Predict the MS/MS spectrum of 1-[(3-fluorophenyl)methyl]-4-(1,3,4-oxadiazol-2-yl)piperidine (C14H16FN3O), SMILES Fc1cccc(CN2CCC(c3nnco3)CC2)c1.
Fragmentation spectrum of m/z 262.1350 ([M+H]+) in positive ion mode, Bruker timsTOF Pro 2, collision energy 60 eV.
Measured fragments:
mz = { 82.0659, 83.0302, 89.0394, 109.0452 };
relInt = { 3, 48, 4, 100 };
assignment = ["C5H8N+", "", "", "C7H6F+"]
CCS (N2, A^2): 156.1
